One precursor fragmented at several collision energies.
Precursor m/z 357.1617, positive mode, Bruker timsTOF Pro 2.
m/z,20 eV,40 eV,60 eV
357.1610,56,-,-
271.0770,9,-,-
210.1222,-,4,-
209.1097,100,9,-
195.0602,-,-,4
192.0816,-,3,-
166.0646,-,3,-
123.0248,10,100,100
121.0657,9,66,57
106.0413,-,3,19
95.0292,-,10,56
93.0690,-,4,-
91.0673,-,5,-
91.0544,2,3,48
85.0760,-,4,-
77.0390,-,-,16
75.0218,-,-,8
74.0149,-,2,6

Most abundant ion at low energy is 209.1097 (C11H14FN2O+); at high energy it is 123.0248 (C7H4FO+).
{"adduct": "[M+H]+", "fragments": "209.1097 C11H14FN2O+; 123.0248 C7H4FO+; 106.0413 C7H6O+; 95.0292 C6H4F+; 91.0544 C7H7+; 77.0390 C6H5+", "formula": "C20H21FN2O3", "smiles": "COc1cccc(CC(=O)N2CCN(C(=O)c3cccc(F)c3)CC2)c1"}
